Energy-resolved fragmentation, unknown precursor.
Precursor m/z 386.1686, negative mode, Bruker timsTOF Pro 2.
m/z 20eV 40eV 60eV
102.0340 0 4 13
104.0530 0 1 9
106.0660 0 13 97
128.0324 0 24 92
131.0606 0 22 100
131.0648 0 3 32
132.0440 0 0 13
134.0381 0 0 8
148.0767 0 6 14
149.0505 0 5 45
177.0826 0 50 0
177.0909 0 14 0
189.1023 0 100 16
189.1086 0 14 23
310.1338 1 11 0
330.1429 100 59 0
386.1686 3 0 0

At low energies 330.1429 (C18H18F2N3O-) dominates the spectrum; 131.0606 (C8H7N2-) does so at high energies.
Question: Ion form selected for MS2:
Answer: [M-H]-
Question: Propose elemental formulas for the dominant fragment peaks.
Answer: 330.1429 C18H18F2N3O-, 310.1338 C21H16N3-, 189.1023 C11H13N2O-, 177.0826 C10H10FN2-, 149.0505 C8H6FN2-, 148.0767 C9H10NO-, 132.0440 C8H6NO-, 131.0606 C8H7N2-
Question: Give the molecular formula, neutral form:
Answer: C21H23F2N3O2
Question: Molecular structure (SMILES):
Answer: c1cccc(N(C)C(=O)CC)c1C(=O)NC1CCN(c2c(F)cccc2F)C1
